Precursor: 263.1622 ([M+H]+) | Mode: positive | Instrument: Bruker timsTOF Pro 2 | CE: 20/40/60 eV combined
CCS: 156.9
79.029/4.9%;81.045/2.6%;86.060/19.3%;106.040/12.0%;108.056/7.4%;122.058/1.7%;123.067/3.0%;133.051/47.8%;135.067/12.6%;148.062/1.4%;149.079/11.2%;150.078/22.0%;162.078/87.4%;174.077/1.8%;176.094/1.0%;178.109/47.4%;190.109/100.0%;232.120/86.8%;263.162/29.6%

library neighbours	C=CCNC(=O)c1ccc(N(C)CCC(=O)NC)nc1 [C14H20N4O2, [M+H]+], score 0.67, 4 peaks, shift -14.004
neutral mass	262.1542
formula	C12H18N6O
fragments	232.120 C11H14N5O+; 190.109 C9H12N5+; 178.109 C8H12N5+; 162.078 C7H8N5+; 133.051 C6H5N4+
groups	amide, imidazole, pyrimidine
smiles	CCN(CCC(=O)NC)c1ncnc2c1ncn2C
name	3-[ethyl(9-methyl-9H-purin-6-yl)amino]-N-methylpropanamide
